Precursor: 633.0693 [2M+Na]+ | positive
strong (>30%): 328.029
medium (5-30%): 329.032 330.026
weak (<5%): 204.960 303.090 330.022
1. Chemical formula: C11H15NO5S2
2. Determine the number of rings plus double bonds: 5
3. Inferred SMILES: COC(=O)c1ccc(S(=O)(=O)N(C)C2(CO)CC2)s1
4. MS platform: Bruker timsTOF Pro 2
5. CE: stepped 20/40/60 eV
6. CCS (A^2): 247.9
